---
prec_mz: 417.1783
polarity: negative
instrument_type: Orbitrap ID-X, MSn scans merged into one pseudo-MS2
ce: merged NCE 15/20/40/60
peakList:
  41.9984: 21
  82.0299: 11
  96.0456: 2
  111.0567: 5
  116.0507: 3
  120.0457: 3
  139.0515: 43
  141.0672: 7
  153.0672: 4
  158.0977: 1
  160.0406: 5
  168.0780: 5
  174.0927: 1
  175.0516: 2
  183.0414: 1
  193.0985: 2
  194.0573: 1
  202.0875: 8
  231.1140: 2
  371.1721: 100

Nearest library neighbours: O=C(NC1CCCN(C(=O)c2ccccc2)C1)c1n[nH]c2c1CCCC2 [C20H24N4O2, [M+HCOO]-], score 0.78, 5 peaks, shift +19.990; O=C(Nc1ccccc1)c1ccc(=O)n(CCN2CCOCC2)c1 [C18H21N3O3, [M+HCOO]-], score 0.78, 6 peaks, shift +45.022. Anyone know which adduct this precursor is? [M+HCOO]-. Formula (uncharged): C19H24N4O4. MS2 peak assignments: 371.1721 C19H23N4O4-, 202.0875 C12H12NO2-, 141.0672 C6H9N2O2-, 139.0515 C6H7N2O2-, 41.9984 CNO-. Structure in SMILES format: O=C(NC(C(=O)NCc1cc(=O)n(C)c(=O)n1C)C(C)C)c1ccccc1.
